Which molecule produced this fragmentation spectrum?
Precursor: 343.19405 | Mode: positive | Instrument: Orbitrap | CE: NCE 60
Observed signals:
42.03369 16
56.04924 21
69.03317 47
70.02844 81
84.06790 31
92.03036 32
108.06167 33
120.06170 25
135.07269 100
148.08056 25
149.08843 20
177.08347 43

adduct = [M+H]+
neutral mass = 342.1867
precursor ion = C16H25F2N4O2+
fragments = 177.08347 C7H11F2N2O+, 135.07269 C5H9F2N2+, 108.06167 C4H8F2N+, 70.02844 C3H4NO+, 69.03317 C4H5O+
formula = C16H24F2N4O2
rdbe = 6
groups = amide; tertiary amine; piperazine; pyrazole
smiles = CCn1nccc1C1OCCC1C(=O)N1CCN(CC(F)F)CC1
